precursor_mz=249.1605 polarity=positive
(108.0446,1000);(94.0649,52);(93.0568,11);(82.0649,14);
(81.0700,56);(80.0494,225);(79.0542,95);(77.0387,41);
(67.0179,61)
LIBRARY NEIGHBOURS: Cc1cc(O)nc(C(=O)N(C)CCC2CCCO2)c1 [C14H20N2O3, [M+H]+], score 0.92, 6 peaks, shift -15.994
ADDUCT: [M+H]+
FORMULA: C14H20N2O2
PRECURSOR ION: C14H21N2O2+
SMILES: Cc1[nH]ccc1C(=O)N1CCOC2(CCCC2)C1
NAME: 9-(2-methyl-1H-pyrrole-3-carbonyl)-6-oxa-9-azaspiro[4.5]decane
INSTRUMENT: Bruker timsTOF Pro 2
COLLISION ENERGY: 60 eV
CCS: 156.3
